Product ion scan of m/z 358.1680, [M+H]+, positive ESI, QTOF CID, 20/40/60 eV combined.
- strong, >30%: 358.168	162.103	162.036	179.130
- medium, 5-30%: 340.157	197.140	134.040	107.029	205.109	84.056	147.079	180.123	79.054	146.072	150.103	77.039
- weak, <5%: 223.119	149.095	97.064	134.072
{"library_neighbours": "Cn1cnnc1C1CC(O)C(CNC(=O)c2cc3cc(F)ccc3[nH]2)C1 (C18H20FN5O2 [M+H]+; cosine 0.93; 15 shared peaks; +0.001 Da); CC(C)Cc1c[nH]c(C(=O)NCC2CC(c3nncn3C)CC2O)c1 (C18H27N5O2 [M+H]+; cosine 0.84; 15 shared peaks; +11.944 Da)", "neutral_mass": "357.1601", "candidate_formulas": "C18H20FN5O2 (+1.7 ppm), C17H24FNO6 (+5.5 ppm), C21H27NS2 (+6.2 ppm), C10H21F2N7O5 (+9.8 ppm); 53 CHNOPSFCl formulas within 10 ppm", "formula": "C18H20FN5O2", "diagnostic_ions": "77.039 = phenyl", "smiles": "C1(c2nncn2C)CC(O)C(CNC(=O)c2cc3c(F)cccc3[nH]2)C1"}
